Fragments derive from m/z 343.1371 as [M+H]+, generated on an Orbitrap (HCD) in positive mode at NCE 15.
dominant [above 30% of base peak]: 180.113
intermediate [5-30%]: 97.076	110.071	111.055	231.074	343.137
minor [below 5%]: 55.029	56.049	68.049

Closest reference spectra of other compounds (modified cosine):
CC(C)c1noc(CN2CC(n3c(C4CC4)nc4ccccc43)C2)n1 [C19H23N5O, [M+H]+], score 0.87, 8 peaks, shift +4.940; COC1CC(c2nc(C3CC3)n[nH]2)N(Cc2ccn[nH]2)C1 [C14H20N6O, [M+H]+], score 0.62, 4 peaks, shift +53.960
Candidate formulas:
C15H17F3N4O2 (-1.6 ppm), C11H23ClN4O6 (-2.3 ppm), C15H29Cl2O2P (+4.7 ppm); 36 CHNOPSFCl formulas within 5 ppm
Predicted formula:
C15H17F3N4O2
Peak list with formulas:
231.074 C10H10F3N2O+, 180.113 C9H14N3O+, 111.055 C5H7N2O+
Present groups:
tertiary amine; pyridine; trifluoromethyl
Any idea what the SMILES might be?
CC(C)c1noc(CN2CC(Oc3ccnc(C(F)(F)F)c3)C2)n1
